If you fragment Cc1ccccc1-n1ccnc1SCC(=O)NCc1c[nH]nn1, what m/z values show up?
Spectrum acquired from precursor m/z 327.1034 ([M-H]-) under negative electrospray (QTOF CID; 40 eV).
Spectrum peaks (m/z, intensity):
Large (>30%): 172.088,97.995,189.050,97.052
Medium (5-30%): 157.076,135.032
Small (<5%): 246.068,116.054,135.035,111.999,105.070,203.064,107.025
Collision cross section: 174.1
